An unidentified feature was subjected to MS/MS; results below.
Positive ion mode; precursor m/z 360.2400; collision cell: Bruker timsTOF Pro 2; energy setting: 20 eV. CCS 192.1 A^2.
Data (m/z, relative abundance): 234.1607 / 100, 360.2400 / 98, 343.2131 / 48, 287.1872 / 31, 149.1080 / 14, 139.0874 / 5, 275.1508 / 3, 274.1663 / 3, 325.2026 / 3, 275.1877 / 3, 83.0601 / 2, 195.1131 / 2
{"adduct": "[M+H]+", "fragments": "343.2131 C19H27N4O2+, 287.1872 C16H23N4O+, 234.1607 C13H20N3O+, 149.1080 C9H13N2+, 139.0874 C7H11N2O+", "formula": "C19H29N5O2", "rdbe": "8", "smiles": "COCCn1cc(C2OCCC2NCc2ccnn2C2CCCC2)cn1"}
